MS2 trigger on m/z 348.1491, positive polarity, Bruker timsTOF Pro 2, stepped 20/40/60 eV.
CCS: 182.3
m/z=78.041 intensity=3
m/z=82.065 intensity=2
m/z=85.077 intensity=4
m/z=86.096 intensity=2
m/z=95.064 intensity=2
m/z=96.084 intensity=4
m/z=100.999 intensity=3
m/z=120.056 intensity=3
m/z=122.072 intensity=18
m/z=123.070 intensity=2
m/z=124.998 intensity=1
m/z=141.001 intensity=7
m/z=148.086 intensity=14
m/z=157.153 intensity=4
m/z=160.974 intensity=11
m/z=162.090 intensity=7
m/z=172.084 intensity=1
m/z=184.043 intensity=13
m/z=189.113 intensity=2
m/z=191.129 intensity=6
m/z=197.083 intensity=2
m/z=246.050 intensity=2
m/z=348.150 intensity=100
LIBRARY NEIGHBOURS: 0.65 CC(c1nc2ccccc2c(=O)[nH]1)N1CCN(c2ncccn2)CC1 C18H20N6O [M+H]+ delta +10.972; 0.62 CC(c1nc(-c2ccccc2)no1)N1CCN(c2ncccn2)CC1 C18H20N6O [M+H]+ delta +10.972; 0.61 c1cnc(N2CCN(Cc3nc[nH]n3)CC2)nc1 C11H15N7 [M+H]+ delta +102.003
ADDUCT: [M+H]+
FORMULA: C16H21N5O2S
SMILES: O=S(=O)(NCCN1CCN(c2cnccn2)CC1)c1ccccc1
